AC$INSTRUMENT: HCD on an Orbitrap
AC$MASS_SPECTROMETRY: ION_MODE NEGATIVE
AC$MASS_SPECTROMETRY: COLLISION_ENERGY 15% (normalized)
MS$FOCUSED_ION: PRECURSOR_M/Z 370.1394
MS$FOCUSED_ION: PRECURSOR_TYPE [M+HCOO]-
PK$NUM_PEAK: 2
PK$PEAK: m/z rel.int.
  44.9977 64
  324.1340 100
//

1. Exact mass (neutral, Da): 325.1426
2. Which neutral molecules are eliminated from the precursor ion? CH2O2 (formic acid from the adduct) to 324.1340
3. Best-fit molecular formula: C18H19N3O3
4. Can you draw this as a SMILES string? CNC(=O)c1cc(C(=O)NC2CC2)cn(Cc2ccccc2)c1=O
